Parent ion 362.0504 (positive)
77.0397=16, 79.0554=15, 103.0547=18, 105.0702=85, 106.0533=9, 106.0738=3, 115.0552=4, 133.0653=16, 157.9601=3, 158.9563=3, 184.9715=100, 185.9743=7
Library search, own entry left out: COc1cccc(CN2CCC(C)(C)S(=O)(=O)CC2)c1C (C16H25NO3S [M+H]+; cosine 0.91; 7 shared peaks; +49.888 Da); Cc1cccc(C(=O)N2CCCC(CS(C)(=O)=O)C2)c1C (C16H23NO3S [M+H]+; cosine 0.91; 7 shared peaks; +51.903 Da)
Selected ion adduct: [M+H]+
Q: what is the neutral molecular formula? C16H16BrN3O2
What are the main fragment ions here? 184.9715 C6H6BrN2+; 133.0653 C9H9O+; 115.0552 C9H7+; 106.0533 C6H6N2+; 105.0702 C8H9+; 103.0547 C8H7+; 79.0554 C6H7+; 77.0397 C6H5+
Which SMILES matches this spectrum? CC(NC(=O)C1COc2ccccc2C1)c1ncc(Br)cn1
Instrument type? Bruker timsTOF Pro 2
Collision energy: 60 eV
Collision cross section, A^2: 171.8
